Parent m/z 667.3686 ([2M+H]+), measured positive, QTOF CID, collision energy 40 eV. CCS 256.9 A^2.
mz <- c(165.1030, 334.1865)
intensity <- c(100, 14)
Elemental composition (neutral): C16H23N5O3. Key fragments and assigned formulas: 334.1865 C16H24N5O3+; 165.1030 C9H13N2O+. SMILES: N1(C(=O)c2cnn(CCCC)c2C)CCOCC1c1nnc(C)o1. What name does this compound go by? 4-(1-butyl-5-methyl-1H-pyrazole-4-carbonyl)-3-(5-methyl-1,3,4-oxadiazol-2-yl)morpholine.
